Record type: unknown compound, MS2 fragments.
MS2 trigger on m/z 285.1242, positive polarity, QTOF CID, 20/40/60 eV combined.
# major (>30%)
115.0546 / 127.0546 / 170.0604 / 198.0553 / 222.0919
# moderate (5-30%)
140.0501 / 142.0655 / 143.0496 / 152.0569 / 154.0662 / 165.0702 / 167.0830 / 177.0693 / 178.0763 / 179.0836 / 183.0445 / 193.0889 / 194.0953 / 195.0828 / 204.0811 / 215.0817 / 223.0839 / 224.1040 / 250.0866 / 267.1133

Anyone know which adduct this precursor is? [M+H]+
Proposed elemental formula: C16H16N2O3
Library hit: rac-N-[(1R,2R)-2-hydroxycyclobutyl]-4H,5H-naphtho[2,1-d][1,2]oxazole-3-carboxamide
2D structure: O=C(NC1CCC1O)c1noc2c1CCc1ccccc1-2
